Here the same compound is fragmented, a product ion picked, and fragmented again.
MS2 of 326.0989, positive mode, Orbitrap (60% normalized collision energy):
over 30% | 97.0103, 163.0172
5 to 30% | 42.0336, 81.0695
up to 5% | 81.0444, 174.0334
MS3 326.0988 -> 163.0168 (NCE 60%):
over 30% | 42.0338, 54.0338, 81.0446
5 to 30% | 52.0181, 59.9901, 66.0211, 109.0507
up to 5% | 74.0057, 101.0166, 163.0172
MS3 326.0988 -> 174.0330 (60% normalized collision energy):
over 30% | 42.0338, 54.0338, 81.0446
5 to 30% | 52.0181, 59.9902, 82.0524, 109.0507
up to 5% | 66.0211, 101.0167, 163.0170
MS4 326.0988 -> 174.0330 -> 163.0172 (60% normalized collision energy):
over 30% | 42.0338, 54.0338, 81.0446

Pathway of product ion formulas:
C14H20N3O2S2+ -(C9H12S)-> C5H8N3O2S+
Question: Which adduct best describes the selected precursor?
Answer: [M+H]+
Question: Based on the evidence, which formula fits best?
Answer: C14H19N3O2S2
Question: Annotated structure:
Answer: C1(CNS(=O)(=O)c2cn(C)cn2)(c2cccs2)CCCC1
